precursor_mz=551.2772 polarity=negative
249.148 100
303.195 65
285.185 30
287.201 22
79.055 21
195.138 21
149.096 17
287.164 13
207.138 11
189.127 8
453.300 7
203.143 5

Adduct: [M+Cl]-
Candidate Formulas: C26H48F4OS2 (-0.9 ppm), C30H44O7 (-1.8 ppm), C26H49ClN4S2 (-1.8 ppm); 78 CHNOPSFCl formulas within 5 ppm
Formula: C30H44O7
Precursor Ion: C30H44ClO7-
Fragments: 303.195 C19H27O3-, 287.201 C19H27O2-, 285.185 C19H25O2-, 249.148 C15H21O3-, 79.055 C6H7-
Class: Prenol lipids
Np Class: Terpenoids > Triterpenoids > Lanostane, Tirucallane and Euphane triterpenoids
Smiles: CC(CC(=O)CC(C)C1CC(=O)C2(C)C3=C(C(=O)CC12C)C1(C)CCC(O)C(C)(C)C1CC3O)C(=O)O
Name: Ganoderic acid B
Main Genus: Ganoderma
Instrument: Orbitrap ID-X
Collision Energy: 60% (normalized)
